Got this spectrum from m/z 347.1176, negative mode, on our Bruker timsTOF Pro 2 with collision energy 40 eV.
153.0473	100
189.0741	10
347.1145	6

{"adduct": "[M-H]-", "formula": "C18H21ClN2O3", "smiles": "c1cc(=O)n(CCOC)cc1NC(=O)C(C)(C)c1cccc(Cl)c1"}
